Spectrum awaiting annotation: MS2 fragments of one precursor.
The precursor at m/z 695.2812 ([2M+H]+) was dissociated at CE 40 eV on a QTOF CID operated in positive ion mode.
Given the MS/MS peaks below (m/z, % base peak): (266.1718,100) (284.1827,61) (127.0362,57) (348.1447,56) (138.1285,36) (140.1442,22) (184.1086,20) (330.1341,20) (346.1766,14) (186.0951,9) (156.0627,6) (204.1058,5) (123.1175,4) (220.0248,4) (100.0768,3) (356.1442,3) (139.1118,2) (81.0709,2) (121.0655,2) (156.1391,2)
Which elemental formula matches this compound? C16H23F2NO3S
State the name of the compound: 1-(2,6-difluorophenyl)-N-{[1-(2-hydroxyethyl)cyclohexyl]methyl}methanesulfonamide
Propose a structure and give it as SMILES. O=S(=O)(Cc1c(F)cccc1F)NCC1(CCO)CCCCC1
